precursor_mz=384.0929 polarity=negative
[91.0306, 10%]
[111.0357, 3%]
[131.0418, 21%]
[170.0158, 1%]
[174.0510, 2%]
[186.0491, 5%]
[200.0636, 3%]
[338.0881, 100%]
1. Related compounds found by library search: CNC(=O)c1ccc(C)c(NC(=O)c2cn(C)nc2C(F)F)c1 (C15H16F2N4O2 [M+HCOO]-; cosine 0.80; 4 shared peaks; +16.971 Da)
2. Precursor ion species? [M+HCOO]-
3. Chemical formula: C16H16ClF2N3O
4. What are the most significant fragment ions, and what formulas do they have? 338.0881 C16H15ClF2N3O-, 131.0418 C5H5F2N2-, 111.0357 C5H4FN2-, 91.0306 C5H3N2-
5. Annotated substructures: amide, benzene ring, pyrazole, aryl chloride
6. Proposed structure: Cn1cc(C(=O)NC2CC(c3ccccc3Cl)C2)c(C(F)F)n1
7. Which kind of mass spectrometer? Bruker timsTOF Pro 2
8. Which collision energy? stepped 20/40/60 eV
9. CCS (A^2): 192.4
